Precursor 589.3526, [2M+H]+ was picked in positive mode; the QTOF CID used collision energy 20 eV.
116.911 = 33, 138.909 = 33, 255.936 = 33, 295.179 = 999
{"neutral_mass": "294.1732", "formula": "C19H22N2O", "precursor_ion": "C38H45N4O2+"}
